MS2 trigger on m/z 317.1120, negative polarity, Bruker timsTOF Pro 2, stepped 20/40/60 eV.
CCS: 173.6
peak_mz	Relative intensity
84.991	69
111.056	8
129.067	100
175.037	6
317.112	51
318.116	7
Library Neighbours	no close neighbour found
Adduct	[M-H]-
Candidate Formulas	C14H17F3N2O3 (+0.5 ppm), C13H22ClF3O3 (-5.3 ppm), C16H18N2O5 (-7.2 ppm), C8H20ClFN6O4 (-8.1 ppm), C15H24FO2PS (-8.1 ppm); 56 CHNOPSFCl formulas within 10 ppm
Formula	C14H17F3N2O3
Fragments	175.037 C8H6F3O-, 129.067 C5H9N2O2-, 111.056 C5H7N2O-, 84.991 CF3O-
Smiles	O=C(NCCc1ccc(OC(F)(F)F)cc1)C1CC(O)CN1
